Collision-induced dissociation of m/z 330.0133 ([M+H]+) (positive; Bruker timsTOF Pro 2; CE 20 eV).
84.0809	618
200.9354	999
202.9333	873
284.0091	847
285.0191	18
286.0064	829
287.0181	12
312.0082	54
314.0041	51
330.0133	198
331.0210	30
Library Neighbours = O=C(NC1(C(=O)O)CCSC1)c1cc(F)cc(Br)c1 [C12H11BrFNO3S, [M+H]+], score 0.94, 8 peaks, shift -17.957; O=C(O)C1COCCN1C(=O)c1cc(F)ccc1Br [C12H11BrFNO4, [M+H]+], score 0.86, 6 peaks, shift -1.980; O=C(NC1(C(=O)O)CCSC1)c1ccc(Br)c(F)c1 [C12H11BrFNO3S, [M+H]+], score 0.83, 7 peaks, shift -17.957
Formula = C13H13BrFNO3
Fragments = 284.0091 C12H12BrFNO+, 200.9354 C7H3BrFO+, 84.0809 C5H10N+
Neutral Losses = CH2O2 (formic acid (or H2O + CO)) to 284.0091
Rdbe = 7
Smiles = O=C(O)C1CCCCN1C(=O)c1ccc(Br)c(F)c1
